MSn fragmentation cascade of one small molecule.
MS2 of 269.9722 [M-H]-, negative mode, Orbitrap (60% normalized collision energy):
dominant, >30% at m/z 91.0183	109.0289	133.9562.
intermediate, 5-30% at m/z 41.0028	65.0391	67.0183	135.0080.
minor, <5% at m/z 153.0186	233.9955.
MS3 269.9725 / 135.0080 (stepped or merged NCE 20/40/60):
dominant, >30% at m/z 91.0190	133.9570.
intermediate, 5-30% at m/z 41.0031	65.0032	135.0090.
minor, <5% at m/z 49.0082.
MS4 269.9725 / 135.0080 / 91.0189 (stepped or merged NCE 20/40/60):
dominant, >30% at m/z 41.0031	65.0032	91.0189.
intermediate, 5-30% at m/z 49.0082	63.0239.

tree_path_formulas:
C11H6Cl2NO3-, minus C4H3Cl2N gives C7H3O3-, minus CO2 gives C6H3O-
FORMULA	C11H7Cl2NO3
CLASS	Organic oxygen compounds / Organooxygen compounds
NP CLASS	Alkaloids / Proline alkaloids
SMILES	O=C(c1cc(Cl)c(Cl)[nH]1)c1c(O)cccc1O
NAME	Pyoluteorin
REPORTED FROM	Pseudomonas fluorescens, Pseudomonas aeruginosa
